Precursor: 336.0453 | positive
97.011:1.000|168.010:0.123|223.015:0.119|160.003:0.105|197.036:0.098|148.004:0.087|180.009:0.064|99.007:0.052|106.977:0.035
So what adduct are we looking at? [M+H]+. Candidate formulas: C12H12F3N3OS2 (+1.9 ppm), C15H3F2N7O (+3.9 ppm), C14H10F5NOS (-6.9 ppm), C12H16Cl2N3O2P (+6.9 ppm), C12H9F4N3O2S (+8.5 ppm); 96 CHNOPSFCl formulas within 10 ppm. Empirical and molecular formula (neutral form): C12H12F3N3OS2. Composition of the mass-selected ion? C12H13F3N3OS2+. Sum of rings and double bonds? 7. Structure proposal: O=C(NCCc1nc(C(F)(F)F)cs1)NCc1cccs1. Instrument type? Bruker timsTOF Pro 2. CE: 20/40/60 eV combined. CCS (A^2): 167.9.
